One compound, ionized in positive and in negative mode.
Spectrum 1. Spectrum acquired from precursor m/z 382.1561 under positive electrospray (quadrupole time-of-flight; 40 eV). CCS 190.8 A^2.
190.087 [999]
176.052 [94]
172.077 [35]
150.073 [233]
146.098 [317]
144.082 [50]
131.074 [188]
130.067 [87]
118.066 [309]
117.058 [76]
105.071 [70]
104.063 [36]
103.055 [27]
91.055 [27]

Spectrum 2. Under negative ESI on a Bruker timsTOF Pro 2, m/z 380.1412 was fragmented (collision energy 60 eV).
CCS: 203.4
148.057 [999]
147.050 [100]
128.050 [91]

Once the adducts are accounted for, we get 381.1488 from 382.1561 as [M+H]+; 381.1485 from 380.1412 as [M-H]-.
Q: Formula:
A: C21H20FN3O3
Q: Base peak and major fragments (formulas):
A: from the [M+H]+ precursor, 176.052 C10H7FNO+, 150.073 C9H9FN+
Q: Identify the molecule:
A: 5-fluoro-4-methyl-N-{1-[3-(2-oxo-1,3-oxazolidin-3-yl)phenyl]ethyl}-1H-indole-2-carboxamide
Q: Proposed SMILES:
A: Cc1c(F)ccc2[nH]c(C(=O)NC(C)c3cccc(N4CCOC4=O)c3)cc12
